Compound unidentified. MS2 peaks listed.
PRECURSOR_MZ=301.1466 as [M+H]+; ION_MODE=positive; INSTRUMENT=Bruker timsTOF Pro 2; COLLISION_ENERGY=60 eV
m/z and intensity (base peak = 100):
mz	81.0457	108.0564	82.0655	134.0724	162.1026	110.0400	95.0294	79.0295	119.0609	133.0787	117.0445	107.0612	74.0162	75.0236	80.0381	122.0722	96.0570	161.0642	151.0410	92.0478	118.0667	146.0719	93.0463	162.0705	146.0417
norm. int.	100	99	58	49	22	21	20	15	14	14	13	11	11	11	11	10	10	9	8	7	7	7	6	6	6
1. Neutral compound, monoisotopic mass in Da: 300.1386
2. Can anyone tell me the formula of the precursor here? C16H18FN4O+
3. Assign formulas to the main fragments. 162.1026 C9H12N3+; 110.0400 C6H5FN+; 82.0655 C5H8N+
4. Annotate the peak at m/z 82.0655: C5H8N+
5. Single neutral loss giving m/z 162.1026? C7H6FNO
6. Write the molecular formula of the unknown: C16H17FN4O
7. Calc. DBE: 10
8. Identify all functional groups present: amide; aniline nitrogen; benzene ring; piperidine; aryl fluoride
9. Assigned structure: O=C(Nc1cccc(F)c1)C1CCN(c2cnccn2)CC1
